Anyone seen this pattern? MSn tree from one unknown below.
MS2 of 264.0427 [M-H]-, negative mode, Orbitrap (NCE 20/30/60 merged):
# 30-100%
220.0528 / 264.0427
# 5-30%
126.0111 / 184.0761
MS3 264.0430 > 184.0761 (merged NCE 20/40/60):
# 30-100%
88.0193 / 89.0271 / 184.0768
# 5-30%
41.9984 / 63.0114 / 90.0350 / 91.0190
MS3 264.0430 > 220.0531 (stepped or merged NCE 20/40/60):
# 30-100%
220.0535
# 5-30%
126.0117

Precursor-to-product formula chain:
C13H11ClNO3- -(CHClO2)-> C12H10NO-
C13H11ClNO3- -(CO2)-> C12H11ClNO-
Give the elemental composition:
C13H12ClNO3
Any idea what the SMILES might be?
O=C(O)c1cc(Cl)cc(NC(=O)C2CC=CC2)c1
